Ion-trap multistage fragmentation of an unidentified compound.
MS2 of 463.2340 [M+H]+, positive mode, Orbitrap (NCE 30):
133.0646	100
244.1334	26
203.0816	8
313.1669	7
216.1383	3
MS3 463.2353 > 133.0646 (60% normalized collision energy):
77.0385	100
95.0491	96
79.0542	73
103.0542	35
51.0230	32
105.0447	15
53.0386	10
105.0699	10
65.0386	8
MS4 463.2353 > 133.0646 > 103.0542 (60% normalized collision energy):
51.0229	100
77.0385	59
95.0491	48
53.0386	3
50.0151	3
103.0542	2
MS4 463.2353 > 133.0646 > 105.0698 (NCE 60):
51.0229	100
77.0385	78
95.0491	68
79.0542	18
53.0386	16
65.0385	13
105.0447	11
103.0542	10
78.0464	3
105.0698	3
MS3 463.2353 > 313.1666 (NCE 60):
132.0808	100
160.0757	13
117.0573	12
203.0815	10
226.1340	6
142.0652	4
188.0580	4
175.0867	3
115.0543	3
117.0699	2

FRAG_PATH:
C26H31N4O4+ -(C17H22N4O3)-> C9H9O+ -(CH2O)-> C8H7+
C26H31N4O4+ -(C17H22N4O3)-> C9H9O+ -(CO)-> C8H9+
C26H31N4O4+ -(C9H10O2)-> C17H21N4O2+
{"formula": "C26H30N4O4", "smiles": "Cc1cc(C)cc(C(=O)N2CCCC(C(=O)NCc3cccc(C4(C)NC(=O)NC4=O)c3)C2)c1"}
